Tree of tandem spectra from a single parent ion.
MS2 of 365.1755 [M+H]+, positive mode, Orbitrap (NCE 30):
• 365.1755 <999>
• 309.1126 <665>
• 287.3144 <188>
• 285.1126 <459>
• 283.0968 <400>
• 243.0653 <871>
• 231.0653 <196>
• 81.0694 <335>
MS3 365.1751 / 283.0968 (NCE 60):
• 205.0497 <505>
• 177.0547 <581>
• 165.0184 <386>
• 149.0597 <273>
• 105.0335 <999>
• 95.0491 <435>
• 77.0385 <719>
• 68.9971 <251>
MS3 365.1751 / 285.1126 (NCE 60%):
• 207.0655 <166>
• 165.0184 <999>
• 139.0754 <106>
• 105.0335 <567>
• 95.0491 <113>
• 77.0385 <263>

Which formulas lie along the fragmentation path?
C23H25O4+, minus C6H10 gives C17H15O4+
C23H25O4+, minus C6H8 gives C17H17O4+
FORMULA: C23H24O4
NP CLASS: Polyketides; Phloroglucinols
SMILES: CC12CCC3C1C(c1c(cc(O)c(C(=O)c4ccccc4)c1O)O2)C3(C)C
NAME: Clusiacyclol A
REPORTED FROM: Clusia multiflora
